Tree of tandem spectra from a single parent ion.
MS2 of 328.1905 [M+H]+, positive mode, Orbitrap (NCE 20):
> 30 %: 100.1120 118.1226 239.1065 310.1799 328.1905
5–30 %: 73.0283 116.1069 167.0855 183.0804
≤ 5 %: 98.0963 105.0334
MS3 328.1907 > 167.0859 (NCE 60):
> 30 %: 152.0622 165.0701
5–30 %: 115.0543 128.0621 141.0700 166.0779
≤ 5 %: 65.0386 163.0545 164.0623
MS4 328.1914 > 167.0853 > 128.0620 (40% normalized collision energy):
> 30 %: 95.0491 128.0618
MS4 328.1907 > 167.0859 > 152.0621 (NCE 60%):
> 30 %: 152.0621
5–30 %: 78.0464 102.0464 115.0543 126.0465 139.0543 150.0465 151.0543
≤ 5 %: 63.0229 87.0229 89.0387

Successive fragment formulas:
C20H26NO3+ -(C7H15NO3)-> C13H11+ -(C3H3)-> C10H8+
C20H26NO3+ -(C7H15NO3)-> C13H11+ -(CH3)-> C12H8+
Formula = C20H25NO3
Class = Benzene and substituted derivatives / Diphenylmethanes
Name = Benactyzine
Smiles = CCN(CC)CCOC(=O)C(O)(c1ccccc1)c1ccccc1
